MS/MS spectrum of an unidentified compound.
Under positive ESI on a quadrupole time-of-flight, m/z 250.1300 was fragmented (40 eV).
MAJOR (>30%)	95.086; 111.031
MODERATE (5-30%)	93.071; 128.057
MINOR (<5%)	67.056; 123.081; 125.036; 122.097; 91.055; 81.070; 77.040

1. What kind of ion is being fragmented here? [M+H]+
2. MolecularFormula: C11H15N5O2
3. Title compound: 4-[2-(cyclohex-1-en-1-yl)acetamido]-1H-1,2,3-triazole-5-carboxamide
4. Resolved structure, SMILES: N(C(=O)CC1=CCCCC1)c1nn[nH]c1C(N)=O
